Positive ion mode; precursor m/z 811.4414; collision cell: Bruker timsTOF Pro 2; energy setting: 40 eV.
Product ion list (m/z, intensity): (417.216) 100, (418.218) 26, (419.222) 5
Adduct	[2M+Na]+
Formula	C24H30N2O3
Fragments	417.216 C24H30N2NaO3+
